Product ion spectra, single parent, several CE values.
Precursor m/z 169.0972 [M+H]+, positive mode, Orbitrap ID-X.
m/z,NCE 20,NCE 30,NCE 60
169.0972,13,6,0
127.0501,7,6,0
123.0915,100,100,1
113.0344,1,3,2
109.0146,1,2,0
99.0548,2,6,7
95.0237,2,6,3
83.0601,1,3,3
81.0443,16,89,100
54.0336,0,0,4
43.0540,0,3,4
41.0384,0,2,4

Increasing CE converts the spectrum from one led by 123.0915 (C7H11N2+) to one led by 81.0443 (C4H5N2+).
Question: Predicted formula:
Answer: C8H12N2O2
Question: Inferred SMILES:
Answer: CC(C)n1ccc(CC(=O)O)n1
